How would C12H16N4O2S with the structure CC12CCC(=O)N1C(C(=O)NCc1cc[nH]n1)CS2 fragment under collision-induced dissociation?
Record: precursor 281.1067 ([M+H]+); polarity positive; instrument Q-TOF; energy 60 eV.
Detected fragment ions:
# tall, >30%
81.045 [C4H5N2+] 94.066 [C6H8N+]
# medium, 5-30%
80.050 [C5H6N+] 82.065 [C5H8N+] 96.045 [C5H6NO+] 98.061 [C5H8NO+] 110.061 [C6H8NO+] 111.027 [C6H7S+] 122.061 [C7H8NO+] 128.053 [C6H10NS+]
# short, <5%
67.055 [C5H7+] 77.038 85.011 [C4H5S+] 92.050 [C6H6N+] 93.058 [C6H7N+] 100.022 [C4H6NS+] 123.068 [C5H7N4+] 137.072 [C7H9N2O+] 138.038 [C7H8NS+] 156.050 [C7H10NOS+]
Collision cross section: 160.7
